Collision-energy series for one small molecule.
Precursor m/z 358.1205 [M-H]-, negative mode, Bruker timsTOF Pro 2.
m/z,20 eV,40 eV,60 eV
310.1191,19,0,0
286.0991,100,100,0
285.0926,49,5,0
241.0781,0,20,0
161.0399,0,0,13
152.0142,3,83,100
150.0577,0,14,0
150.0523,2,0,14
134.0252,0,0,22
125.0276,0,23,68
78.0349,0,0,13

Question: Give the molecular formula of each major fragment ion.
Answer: 310.1191 C17H16N3O3-, 286.0991 C18H12N3O-, 241.0781 C14H10FN2O-, 134.0252 C7H4NO2-, 78.0349 C5H4N-
Question: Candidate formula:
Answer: C18H18FN3O4
Question: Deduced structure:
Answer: CC(Oc1ccc(NC(=O)C2CCc3ncncc3C2)cc1F)C(=O)O
